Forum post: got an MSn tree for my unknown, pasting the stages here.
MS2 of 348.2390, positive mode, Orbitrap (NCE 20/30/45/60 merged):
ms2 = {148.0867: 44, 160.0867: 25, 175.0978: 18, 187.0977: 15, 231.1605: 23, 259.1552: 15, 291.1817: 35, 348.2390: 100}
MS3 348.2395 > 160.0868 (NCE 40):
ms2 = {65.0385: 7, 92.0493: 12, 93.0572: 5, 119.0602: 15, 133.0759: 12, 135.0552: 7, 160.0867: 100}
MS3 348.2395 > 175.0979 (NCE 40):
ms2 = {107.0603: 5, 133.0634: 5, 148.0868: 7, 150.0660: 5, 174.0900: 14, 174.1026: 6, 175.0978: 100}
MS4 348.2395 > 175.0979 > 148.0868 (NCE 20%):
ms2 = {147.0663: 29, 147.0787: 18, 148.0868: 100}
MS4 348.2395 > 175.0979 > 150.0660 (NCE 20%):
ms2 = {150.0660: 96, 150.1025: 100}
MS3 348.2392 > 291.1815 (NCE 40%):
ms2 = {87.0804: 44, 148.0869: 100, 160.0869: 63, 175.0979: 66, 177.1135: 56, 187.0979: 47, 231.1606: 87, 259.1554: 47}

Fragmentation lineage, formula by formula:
C18H30N5O2+ -(C9H20N2O2)-> C9H10N3+
C18H30N5O2+ -(C9H19NO2)-> C9H11N4+ -(CHN)-> C8H10N3+
C18H30N5O2+ -(C3H7N)-> C15H23N4O2+
1. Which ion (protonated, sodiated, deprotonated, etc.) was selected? [M+H]+
2. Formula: C18H29N5O2
3. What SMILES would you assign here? CCC(C)(OC)C(=O)N1CCc2nc(N3CCN(C)CC3)ncc2C1
